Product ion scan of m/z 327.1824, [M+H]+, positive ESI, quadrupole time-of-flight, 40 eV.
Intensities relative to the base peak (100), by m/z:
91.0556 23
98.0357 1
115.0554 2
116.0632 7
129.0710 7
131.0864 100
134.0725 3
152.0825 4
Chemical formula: C18H22N4O2. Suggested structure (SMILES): Cc1ccccc1C1(C(=O)NCC2CCC(c3ncn[nH]3)O2)CC1.
